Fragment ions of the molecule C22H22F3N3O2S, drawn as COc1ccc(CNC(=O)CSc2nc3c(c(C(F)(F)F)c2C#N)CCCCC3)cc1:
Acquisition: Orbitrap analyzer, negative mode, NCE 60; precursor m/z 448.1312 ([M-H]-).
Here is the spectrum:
57.975(32)[CNS-] 199.067(6)[C12H8FN2-] 241.004(33)[C10H4F3N2S-] 242.012(7) 251.079(7) 252.075(6) 255.020(17) 255.074(52) 269.035(100) 270.043(8) 271.051(58) 334.134(6).
